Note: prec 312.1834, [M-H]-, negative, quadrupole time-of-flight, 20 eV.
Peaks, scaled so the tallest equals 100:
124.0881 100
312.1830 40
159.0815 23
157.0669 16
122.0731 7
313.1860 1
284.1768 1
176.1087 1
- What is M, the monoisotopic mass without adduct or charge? 313.1903
- Precursor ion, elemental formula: C17H22N5O-
- Major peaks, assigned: 159.0815 C11H11O-; 157.0669 C11H9O-; 124.0881 C6H10N3-; 122.0731 C6H8N3-
- What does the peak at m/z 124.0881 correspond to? C6H10N3-
- Which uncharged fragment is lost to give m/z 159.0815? C6H11N5
- So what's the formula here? C17H23N5O
- Unsaturation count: 9
- Which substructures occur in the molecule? amide; secondary amine; benzene ring; pyrrolidine
- Identify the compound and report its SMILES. Cc1ccc(CCC(=O)NC2CNCC2n2ccnn2)c(C)c1
